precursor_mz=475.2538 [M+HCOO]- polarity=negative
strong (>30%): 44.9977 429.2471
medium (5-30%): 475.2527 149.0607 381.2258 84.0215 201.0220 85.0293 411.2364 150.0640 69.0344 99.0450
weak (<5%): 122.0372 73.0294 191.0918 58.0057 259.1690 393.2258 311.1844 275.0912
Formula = C22H38O8
Fragments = 429.2471 C22H37O8-; 381.2258 C21H33O6-; 149.0607 C9H9O2-; 84.0215 C4H4O2-; 44.9977 CHO2-
Rdbe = 4
Class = Organooxygen compounds / Carbohydrates and carbohydrate conjugates
Smiles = C1(OC)OC(OC)C(O)(CCC2(C)C(C)CCC3(C)C2CC(O)C(O)C32CO2)C1O
Instrument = Orbitrap ID-X, MSn scans merged into one pseudo-MS2
Collision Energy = NCE 20/30/40/60 merged
